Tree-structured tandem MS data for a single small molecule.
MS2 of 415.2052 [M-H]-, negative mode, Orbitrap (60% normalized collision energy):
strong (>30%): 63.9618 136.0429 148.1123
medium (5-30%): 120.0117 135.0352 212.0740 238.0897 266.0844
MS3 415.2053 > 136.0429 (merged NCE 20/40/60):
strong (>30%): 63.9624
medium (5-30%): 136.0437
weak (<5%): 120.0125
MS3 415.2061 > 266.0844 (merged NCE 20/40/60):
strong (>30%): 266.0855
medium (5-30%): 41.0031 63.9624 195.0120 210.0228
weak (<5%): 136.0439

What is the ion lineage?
C23H31N2O3S- -(C19H21NO)-> C4H10NO2S-
C23H31N2O3S- -(C10H15N)-> C13H16NO3S-
Best-fit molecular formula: C23H32N2O3S. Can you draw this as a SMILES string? CCc1cccc(CC)c1NC(=O)CCc1ccc(S(=O)(=O)NC(C)(C)C)cc1. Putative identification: 3-{4-[(tert-butylamino)sulfonyl]phenyl}-N-(2,6-diethylphenyl)propanamide.
